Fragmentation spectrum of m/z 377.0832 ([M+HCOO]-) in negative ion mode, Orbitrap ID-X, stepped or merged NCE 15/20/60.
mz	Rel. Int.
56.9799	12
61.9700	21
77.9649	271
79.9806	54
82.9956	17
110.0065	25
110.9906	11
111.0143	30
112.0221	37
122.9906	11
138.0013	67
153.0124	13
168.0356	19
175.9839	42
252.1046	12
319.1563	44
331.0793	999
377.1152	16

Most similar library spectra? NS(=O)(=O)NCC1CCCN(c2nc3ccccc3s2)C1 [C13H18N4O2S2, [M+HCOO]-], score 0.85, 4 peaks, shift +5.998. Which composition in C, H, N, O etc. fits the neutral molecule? C13H20N2O4S2. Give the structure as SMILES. Cc1cc(S(N)(=O)=O)sc1C(=O)N(C)CC1CCCOC1.
